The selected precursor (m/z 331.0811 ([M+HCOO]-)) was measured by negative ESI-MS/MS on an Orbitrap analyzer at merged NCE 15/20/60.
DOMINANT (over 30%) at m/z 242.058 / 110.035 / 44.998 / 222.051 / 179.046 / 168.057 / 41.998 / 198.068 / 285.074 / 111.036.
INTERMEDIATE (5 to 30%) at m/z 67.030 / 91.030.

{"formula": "C9H11FN6O4", "groups": "alcohol, pyrimidine", "smiles": "[N-]=[N+]=NC1(CO)OC(n2ccc(N)nc2=O)C(F)C1O", "name": "Azvudine"}
